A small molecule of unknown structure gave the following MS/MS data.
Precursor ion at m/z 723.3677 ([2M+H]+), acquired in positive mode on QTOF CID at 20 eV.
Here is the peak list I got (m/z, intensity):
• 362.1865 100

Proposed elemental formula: C22H23N3O2
Structure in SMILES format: OCC1(c2ccccc2)CCCN(C(=O)c2c[nH]c(-c3ccccc3)n2)C1
